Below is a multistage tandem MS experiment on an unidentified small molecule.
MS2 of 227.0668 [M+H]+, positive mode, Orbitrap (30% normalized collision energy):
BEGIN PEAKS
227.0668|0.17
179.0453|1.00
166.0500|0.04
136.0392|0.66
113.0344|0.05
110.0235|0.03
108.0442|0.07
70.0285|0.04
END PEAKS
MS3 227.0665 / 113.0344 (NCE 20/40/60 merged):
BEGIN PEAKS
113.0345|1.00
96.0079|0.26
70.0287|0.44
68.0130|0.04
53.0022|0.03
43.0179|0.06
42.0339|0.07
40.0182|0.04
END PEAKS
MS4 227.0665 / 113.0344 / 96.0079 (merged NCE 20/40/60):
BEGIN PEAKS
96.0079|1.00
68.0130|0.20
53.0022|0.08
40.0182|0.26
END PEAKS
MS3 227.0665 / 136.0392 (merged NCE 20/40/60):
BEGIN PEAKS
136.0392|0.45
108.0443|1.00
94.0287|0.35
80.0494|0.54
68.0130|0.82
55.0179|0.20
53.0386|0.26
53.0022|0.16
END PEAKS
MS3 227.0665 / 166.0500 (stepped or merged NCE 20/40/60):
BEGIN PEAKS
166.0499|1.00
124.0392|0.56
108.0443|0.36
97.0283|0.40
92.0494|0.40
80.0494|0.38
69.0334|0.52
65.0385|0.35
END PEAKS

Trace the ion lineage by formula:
C9H11N2O5+, minus C5H6O3 gives C4H5N2O2+, minus H3N gives C4H2NO2+
C9H11N2O5+, minus C2H5NO3 gives C7H6NO2+
C9H11N2O5+, minus CH3NO2 gives C8H8NO3+
{"formula": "C9H10N2O5", "class": "Organoheterocyclic compounds > Diazines > Pyrimidines and pyrimidine derivatives", "smiles": "O=c1ccn2c(n1)OC1C(O)C(CO)OC12"}
